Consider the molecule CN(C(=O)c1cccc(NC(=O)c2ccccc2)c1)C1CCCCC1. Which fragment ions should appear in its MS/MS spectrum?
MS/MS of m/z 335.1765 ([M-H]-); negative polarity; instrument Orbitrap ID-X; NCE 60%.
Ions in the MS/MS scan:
Strong, > 30 %	41.998 [CNO-] 92.050 [C6H6N-] 175.050 [C9H7N2O2-] 253.097 [C15H13N2O2-] 335.176 [C21H23N2O2-]
Medium, 5–30 %	118.029 [C7H4NO-] 120.045 [C7H6NO-] 122.024 174.043 [C9H6N2O2-] 182.097 [C13H12N-] 194.060 [C13H8NO-] 195.068 [C13H9NO-] 196.076 [C13H10NO-] 333.160
Weak, ≤ 5 %	90.034 [C6H4N-] 146.048 [C8H6N2O-] 200.107 [C13H14NO-] 232.134 251.082 [C15H11N2O2-] 257.129 [C15H17N2O2-]
